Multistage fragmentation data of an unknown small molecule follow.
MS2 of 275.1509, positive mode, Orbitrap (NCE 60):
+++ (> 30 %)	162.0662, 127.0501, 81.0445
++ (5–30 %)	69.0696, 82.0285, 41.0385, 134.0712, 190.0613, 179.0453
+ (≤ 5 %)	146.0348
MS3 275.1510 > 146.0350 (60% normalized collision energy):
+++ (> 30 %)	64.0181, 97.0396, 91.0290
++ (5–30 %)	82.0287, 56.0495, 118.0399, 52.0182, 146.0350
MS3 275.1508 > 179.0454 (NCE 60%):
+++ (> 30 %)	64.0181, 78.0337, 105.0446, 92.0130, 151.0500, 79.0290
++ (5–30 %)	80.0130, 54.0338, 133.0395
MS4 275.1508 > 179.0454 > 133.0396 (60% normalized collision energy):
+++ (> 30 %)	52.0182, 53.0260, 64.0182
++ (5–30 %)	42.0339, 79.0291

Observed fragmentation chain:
C14H19N4O2+ -(C7H15NO)-> C7H4N3O+
Q: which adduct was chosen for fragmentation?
[M+H]+
Based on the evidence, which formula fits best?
C14H18N4O2
Enter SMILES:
COc1ccc2nc(C)c(C(=O)N3CCCCC3)n2n1
